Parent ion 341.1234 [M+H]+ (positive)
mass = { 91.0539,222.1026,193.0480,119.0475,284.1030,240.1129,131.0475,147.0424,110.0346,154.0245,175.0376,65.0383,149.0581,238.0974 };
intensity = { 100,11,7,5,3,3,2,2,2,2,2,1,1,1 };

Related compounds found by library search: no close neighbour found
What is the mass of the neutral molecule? 340.1172
Top-ranked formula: C17H16N4O4
Fragment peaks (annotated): 222.1026 C14H12N3+; 119.0475 C6H5N3+; 91.0539 C7H7+
Which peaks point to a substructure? 91.0539 = benzyl/tropylium
Report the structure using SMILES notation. C(NC(=O)c1c(=O)cc(CCc2ccccc2)n2[nH]cnc12)C(=O)O
Common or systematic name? Enarodustat
Instrument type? Orbitrap ID-X
CE: 60% (normalized)
